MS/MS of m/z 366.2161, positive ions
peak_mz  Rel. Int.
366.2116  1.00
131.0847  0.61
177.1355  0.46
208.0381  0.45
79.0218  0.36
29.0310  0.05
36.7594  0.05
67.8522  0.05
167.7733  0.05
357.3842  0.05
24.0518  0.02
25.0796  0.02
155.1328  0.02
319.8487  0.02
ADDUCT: [M+Na]+
NEUTRAL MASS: 343.2260
CANDIDATE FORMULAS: C12H31ClFN7O (+1.8 ppm), C20H29N3O2 (+2.6 ppm), C10H30FN9OS (-2.7 ppm), C13H26FN9O (+7.1 ppm), C18H28F3N3 (+9.8 ppm); 20 CHNOPSFCl formulas within 10 ppm
FORMULA: C20H29N3O2
PRECURSOR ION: C20H29N3NaO2+
FRAGMENTS: 177.1355 C9H18N2Na+; 131.0847 C10H11+
SMILES: CN1CCC2C(CCCN2C(=O)NCC2CCOc3ccccc32)C1
INSTRUMENT: Bruker timsTOF Pro 2
COLLISION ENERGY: 20 eV
CCS: 191.1
